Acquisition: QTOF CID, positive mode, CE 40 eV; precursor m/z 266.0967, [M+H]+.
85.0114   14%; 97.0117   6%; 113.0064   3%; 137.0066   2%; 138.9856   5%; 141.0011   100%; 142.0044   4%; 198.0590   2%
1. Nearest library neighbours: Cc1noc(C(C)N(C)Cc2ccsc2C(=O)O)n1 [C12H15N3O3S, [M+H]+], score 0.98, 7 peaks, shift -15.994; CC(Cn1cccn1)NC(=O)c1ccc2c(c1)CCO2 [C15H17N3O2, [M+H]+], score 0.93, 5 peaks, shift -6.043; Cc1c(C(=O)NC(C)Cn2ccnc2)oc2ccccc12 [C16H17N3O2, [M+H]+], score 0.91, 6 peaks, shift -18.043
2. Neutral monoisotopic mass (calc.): 265.0885
3. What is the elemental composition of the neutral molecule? C12H15N3O2S
4. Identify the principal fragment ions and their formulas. 141.0011 C6H5O2S+; 138.9856 C6H3O2S+; 113.0064 C5H5OS+; 97.0117 C5H5S+; 85.0114 C4H5S+
5. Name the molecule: 3-({methyl[2-(1H-pyrazol-1-yl)ethyl]amino}methyl)thiophene-2-carboxylic acid
6. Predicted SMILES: CN(CCn1cccn1)Cc1ccsc1C(=O)O
